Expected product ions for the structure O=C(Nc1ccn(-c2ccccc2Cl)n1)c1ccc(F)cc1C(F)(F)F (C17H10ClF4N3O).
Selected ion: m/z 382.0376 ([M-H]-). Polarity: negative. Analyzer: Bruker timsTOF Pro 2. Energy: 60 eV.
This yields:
- strong [over 30%]: 123.005 / 143.012 / 163.018
- medium [5 to 30%]: 102.998
- weak [up to 5%]: 92.996 / 146.006
